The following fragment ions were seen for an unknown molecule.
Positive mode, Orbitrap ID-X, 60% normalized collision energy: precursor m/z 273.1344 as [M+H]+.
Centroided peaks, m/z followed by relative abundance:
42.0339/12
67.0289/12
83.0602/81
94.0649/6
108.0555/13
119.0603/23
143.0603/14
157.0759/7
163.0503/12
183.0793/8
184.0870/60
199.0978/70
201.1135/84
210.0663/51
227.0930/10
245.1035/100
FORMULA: C14H16N4O2
SMILES: CCOC(=O)c1ccc(Nc2nc(C)cc(N)n2)cc1
